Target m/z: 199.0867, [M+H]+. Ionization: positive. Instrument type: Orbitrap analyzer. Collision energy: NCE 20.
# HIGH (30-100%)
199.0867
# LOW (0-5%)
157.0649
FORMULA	C12H10N2O
SMILES	Cc1cc2nc(N)oc2c2ccccc12
